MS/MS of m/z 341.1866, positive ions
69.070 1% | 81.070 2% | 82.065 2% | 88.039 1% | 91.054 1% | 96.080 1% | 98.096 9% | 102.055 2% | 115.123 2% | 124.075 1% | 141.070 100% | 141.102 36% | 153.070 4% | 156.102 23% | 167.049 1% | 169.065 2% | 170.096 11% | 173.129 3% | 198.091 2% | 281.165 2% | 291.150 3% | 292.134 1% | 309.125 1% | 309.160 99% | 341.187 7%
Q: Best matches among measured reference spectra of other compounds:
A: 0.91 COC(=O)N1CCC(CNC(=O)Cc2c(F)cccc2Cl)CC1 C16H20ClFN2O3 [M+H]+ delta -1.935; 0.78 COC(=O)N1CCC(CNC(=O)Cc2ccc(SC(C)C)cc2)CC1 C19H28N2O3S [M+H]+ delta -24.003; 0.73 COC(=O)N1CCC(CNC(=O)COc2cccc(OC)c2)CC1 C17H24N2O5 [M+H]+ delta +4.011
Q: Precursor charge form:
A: [M+H]+
Q: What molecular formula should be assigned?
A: C20H24N2O3
Q: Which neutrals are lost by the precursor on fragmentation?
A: CH4O (methanol) to 309.160
Q: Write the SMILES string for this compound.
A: N1(C(=O)OC)CCC(CNC(=O)Cc2cccc3ccccc23)CC1
Q: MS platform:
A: Orbitrap ID-X
Q: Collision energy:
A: stepped or merged NCE 20/30/60
